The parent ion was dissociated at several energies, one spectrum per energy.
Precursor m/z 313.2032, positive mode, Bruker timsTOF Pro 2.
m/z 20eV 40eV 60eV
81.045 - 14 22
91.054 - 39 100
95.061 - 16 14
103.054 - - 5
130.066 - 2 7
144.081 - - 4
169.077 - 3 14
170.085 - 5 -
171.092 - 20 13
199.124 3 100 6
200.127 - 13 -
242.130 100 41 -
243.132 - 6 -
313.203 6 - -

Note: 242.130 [C14H16N3O+] is the top peak at low CE, replaced by 91.054 [C7H7+] once the energy is high.
Adduct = [M+H]+
Fragments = 242.130 C14H16N3O+, 199.124 C13H15N2+, 95.061 C5H7N2+, 91.054 C7H7+, 81.045 C4H5N2+
Formula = C18H24N4O
Smiles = O=C(NCc1nccn1CCCc1ccccc1)N1CCCC1
